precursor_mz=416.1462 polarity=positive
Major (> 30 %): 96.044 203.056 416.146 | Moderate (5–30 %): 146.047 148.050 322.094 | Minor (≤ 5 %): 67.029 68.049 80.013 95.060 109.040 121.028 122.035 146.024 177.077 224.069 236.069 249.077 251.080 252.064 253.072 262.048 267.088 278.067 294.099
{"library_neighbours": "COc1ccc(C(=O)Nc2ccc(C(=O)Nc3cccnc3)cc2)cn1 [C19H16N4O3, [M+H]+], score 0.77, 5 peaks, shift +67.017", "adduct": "[M+H]+", "formula": "C21H17N7O3", "fragments": "322.094 C16H12N5O3+, 203.056 C9H7N4O2+, 146.047 C8H6N2O+, 122.035 C5H4N3O+", "groups": "amide, benzene ring, pyridine, pyrazole", "smiles": "Cc1c(C(=O)Nc2cccc(C(=O)Nc3ccncc3)c2)cnn1-c1ccc(=O)[nH]n1", "instrument": "Orbitrap ID-X, MSn scans merged into one pseudo-MS2", "collision_energy": "merged NCE 20/40/45/60"}
